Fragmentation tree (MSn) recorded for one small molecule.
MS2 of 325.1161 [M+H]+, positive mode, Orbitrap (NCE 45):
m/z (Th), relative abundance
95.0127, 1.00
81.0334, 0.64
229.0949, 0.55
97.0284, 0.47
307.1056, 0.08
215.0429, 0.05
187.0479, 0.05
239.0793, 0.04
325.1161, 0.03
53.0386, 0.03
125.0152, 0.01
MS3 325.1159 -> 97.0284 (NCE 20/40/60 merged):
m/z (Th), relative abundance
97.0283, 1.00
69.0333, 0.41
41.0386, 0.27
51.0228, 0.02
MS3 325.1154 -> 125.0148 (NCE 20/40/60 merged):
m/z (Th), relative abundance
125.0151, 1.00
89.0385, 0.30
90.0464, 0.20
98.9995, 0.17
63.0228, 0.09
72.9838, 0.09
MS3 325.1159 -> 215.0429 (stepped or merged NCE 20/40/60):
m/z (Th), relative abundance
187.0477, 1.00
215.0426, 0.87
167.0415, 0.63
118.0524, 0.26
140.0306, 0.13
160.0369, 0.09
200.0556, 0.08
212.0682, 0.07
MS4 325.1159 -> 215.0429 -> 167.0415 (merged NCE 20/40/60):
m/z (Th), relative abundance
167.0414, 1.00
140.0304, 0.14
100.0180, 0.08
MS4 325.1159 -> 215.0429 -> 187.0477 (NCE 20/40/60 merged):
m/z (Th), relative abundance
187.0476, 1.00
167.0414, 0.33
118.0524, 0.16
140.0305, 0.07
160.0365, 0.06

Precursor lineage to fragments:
C16H16F3N2O2+ -(C11H11F3N2)-> C5H5O2+
C16H16F3N2O2+ -(C7H10O)-> C9H6F3N2O+ -(CHFO)-> C8H5F2N2+
C16H16F3N2O2+ -(C7H10O)-> C9H6F3N2O+ -(CO)-> C8H6F3N2+
Identify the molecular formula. C16H15F3N2O2
Compound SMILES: O=C(Nc1cc(C(F)(F)F)ccc1N1CCCC1)c1ccco1
